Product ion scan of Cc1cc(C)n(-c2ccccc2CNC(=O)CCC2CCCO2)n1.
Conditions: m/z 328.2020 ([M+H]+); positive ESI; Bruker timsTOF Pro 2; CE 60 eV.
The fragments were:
79.0542	19	C6H7+
81.0700	24	C6H9+
85.0283	35	C4H5O2+
91.0545	19	C7H7+
115.0545	33
117.0644	41
127.0546	17
128.0551	15
129.0577	25	C9H7N+
130.0650	19	C9H8N+
141.0704	20
143.0735	61	C10H9N+
144.0809	53	C10H10N+
167.0737	40	C12H9N+
168.0806	26	C12H10N+
169.0775	48	C11H9N2+
170.0845	60	C11H10N2+
183.0921	14	C12H11N2+
184.0993	14	C12H12N2+
185.1080	100	C12H13N2+
Collision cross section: 178.5
